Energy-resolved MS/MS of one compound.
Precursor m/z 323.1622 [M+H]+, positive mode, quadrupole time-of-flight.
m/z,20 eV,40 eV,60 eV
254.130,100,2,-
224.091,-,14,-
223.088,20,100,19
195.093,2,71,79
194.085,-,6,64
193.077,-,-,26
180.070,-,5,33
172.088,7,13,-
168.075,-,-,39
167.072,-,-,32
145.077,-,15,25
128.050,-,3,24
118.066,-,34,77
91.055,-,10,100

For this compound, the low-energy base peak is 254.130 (C15H16N3O+) and the high-energy base peak is 91.055 (C7H7+).
{"fragments": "254.130 C15H16N3O+, 223.088 C14H11N2O+, 195.093 C13H11N2+, 194.085 C13H10N2+, 193.077 C13H9N2+, 180.070 C12H8N2+, 172.088 C10H10N3+, 167.072 C12H9N+", "formula": "C17H18N6O", "smiles": "CNC(=O)c1cccnc1NCc1ccc(Cn2cncn2)cc1"}
